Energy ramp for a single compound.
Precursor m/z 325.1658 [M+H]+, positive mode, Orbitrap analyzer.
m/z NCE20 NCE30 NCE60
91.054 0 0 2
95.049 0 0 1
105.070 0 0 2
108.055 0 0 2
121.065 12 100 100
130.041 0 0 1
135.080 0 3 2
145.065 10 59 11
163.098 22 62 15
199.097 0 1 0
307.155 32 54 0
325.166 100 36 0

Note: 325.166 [C18H21N4O2+] is the top peak at low CE, replaced by 121.065 [C8H9O+] once the energy is high.
- Formula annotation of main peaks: 307.155 C18H19N4O+, 163.098 C8H11N4+, 145.065 C10H9O+, 121.065 C8H9O+
- Formula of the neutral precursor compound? C18H20N4O2
- Identify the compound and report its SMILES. CCc1nc2c(NC(=O)CCc3ccc(OC)cc3)cccn2n1
- Name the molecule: N-{2-ETHYL-[1,2,4]TRIAZOLO[1,5-A]PYRIDIN-8-YL}-3-(4-METHOXYPHENYL)PROPANAMIDE
